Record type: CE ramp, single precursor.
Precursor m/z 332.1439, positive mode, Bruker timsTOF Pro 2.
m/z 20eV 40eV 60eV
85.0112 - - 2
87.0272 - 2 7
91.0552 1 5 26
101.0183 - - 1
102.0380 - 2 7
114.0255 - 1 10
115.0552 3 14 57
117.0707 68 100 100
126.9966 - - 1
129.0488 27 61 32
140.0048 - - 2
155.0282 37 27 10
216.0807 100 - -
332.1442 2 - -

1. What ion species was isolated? [M+H]+
2. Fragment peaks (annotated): 155.0282 C6H7N2OS+, 129.0488 C5H9N2S+, 117.0707 C9H9+, 115.0552 C9H7+, 91.0552 C7H7+
3. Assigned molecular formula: C17H21N3O2S
4. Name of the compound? 1-(2,3-dihydro-1H-inden-1-yl)-3-(5-ethyl-1,3-thiazol-2-yl)-1-(2-hydroxyethyl)urea
5. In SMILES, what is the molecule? CCc1cnc(NC(=O)N(CCO)C2CCc3ccccc32)s1
